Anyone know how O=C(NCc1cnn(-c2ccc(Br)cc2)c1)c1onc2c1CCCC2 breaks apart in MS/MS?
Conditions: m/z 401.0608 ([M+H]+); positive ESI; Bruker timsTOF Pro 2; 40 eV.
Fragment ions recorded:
Product m/z, norm. int., annotation
129.0583, 8, 
150.0561, 3, C8H8NO2+
155.0615, 16, C10H7N2+
156.0691, 20, C10H8N2+
222.9872, 3, C9H8BrN2+
234.9873, 100, C10H8BrN2+
